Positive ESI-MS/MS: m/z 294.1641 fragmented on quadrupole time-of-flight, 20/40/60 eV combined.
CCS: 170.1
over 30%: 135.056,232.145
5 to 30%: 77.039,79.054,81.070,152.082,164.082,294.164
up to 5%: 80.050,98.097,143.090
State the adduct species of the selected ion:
[M+H]+
State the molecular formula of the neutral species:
C15H23N3OS
Putative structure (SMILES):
C(=O)(c1cc(C2CC2)[nH]n1)N1CCCCC(SCC)C1
Molecule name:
1-(5-cyclopropyl-1H-pyrazole-3-carbonyl)-3-(ethylsulfanyl)azepane
